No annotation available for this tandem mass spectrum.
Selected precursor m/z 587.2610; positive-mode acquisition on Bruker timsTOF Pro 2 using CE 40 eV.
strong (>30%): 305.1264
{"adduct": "[2M+Na]+", "formula": "C17H18N2O2", "smiles": "Cc1ccc(CC(=O)NC(C(N)=O)c2ccccc2)cc1"}
